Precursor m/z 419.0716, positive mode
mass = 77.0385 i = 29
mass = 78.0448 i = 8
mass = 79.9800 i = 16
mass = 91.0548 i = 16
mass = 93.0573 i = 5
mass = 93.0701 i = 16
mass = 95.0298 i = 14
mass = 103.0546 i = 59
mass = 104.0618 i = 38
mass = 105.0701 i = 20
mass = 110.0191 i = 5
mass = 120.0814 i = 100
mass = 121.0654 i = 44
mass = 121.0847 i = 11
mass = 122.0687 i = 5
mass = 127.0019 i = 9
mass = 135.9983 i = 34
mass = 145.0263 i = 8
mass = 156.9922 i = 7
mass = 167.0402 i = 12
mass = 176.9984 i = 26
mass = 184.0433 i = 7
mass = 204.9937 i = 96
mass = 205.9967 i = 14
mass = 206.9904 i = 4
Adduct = [M+H]+
Neutral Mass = 418.0633
Candidate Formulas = C14H18F3O9P (+0.6 ppm), C20H19O6PS (+0.8 ppm), C17H17F3N2O3S2 (+2.5 ppm), C12H24Cl2F3N2O2PS (+4.3 ppm); 296 CHNOPSFCl formulas within 10 ppm
Formula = C17H17F3N2O3S2
Precursor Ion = C17H18F3N2O3S2+
Fragments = 204.9937 C8H4F3OS+; 105.0701 C8H9+; 104.0618 C8H8+; 103.0546 C8H7+; 77.0385 C6H5+
Smiles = CC(c1ccc(S(N)(=O)=O)cc1)N(C)C(=O)c1ccc(SC(F)(F)F)cc1
Instrument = Bruker timsTOF Pro 2
Collision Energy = 60 eV
Ccs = 201.4
